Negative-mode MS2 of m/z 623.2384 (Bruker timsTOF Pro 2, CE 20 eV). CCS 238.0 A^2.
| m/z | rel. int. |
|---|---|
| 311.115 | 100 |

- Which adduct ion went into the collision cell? [2M-H]-
- What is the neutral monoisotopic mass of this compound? 312.1222
- MolecularFormula: C16H16N4O3
